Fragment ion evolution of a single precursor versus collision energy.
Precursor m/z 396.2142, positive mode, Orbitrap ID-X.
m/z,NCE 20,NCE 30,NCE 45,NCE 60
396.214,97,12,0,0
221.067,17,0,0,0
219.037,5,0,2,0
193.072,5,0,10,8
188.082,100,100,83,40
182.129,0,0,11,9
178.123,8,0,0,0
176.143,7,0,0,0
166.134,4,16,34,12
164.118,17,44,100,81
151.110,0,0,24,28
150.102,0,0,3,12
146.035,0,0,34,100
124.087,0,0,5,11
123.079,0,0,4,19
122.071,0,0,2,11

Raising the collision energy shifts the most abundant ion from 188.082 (C10H10N3O+) to 146.035 (C7H4N3O+).
adduct: [M+H]+
formula: C20H25N7O2
smiles: Cc1cc(N2CCCC(NC(=O)c3cnc4c(cnn4C(C)C)c3)C2=O)n(C)n1
